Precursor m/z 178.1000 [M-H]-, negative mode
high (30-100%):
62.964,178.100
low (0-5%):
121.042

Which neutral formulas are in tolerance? C7H18NO2P (-1.3 ppm), C6H14FN3O2 (+1.5 ppm), C8H18ClNO (-2.3 ppm)
Q: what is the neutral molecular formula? C7H18NO2P
Total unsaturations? 0
What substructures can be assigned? primary amine
SMILES: CCCCP(=O)(O)CCCN
MS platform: Orbitrap ID-X
Which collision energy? NCE 20/45/60 merged
